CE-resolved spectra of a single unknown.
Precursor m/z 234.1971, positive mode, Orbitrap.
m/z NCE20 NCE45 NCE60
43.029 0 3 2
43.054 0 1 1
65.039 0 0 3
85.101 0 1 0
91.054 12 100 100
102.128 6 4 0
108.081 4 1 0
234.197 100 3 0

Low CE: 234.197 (C14H24N3+) most intense. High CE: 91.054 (C7H7+) most intense.
adduct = [M+H]+
fragments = 91.054 C7H7+
formula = C14H23N3
name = 1-Benzyl-3-hexylguanidine
smiles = c1ccccc1CN=C(N)NCCCCCC
